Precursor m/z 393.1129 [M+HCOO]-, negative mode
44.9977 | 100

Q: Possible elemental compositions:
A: C17H20N2O4S (+0.9 ppm), C16H18FN4O2P (-1.3 ppm), C18H16N6S (-2.9 ppm); 48 CHNOPSFCl formulas within 5 ppm
Q: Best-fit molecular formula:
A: C17H20N2O4S
Q: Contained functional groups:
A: amide, alcohol, benzene ring, pyrrolidine
Q: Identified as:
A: {1-[1-(4-methylbenzenesulfonyl)-1H-pyrrole-3-carbonyl]pyrrolidin-3-yl}methanol
Q: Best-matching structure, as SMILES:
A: Cc1ccc(S(=O)(=O)n2ccc(C(=O)N3CCC(CO)C3)c2)cc1
Q: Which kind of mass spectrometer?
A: Orbitrap ID-X
Q: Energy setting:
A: NCE 15%
